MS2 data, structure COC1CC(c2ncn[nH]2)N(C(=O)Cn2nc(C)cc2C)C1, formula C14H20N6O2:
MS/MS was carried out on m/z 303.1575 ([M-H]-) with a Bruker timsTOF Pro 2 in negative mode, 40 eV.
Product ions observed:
BEGIN PEAKS
{167.094, 1.000} [C7H11N4O-]
{135.068, 0.566} [C6H7N4-]
{108.057, 0.277} [C5H6N3-]
{133.052, 0.119} [C6H5N4-]
{118.041, 0.084} [C6H4N3-]
{93.021, 0.047} [C3HN4-]
{106.041, 0.045} [C5H4N3-]
{95.061, 0.022} [C5H7N2-]
END PEAKS
